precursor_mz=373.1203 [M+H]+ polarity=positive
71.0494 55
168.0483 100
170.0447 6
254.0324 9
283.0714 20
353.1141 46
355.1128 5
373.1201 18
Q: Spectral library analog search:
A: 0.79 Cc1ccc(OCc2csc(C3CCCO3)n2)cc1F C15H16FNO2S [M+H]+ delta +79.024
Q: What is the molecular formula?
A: C17H19F3N2O2S
Q: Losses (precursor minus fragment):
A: H2O (water) to 355.1128, FH (hydrogen fluoride) to 353.1141
Q: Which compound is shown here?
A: 2-ethoxy-N-{[2-(oxolan-2-yl)-1,3-thiazol-4-yl]methyl}-5-(trifluoromethyl)aniline
Q: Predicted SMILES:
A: CCOc1ccc(C(F)(F)F)cc1NCc1csc(C2CCCO2)n1
Q: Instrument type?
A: Bruker timsTOF Pro 2
Q: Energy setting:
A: 20/40/60 eV combined
Q: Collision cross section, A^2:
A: 179.3
